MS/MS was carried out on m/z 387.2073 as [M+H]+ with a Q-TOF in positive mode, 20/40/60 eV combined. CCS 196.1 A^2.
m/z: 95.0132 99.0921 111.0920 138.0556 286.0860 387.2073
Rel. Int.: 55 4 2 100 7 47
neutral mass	386.1988
fragments	286.0860 C11H16N3O4S+, 138.0556 C7H8NO2+, 99.0921 C5H11N2+, 95.0132 C5H3O2+
formula	C17H30N4O4S
rdbe	5
groups	amide; tertiary amine; sulfonamide; piperazine; furan
smiles	CCCN(CCC)S(=O)(=O)N1CCN(CCNC(=O)c2ccco2)CC1
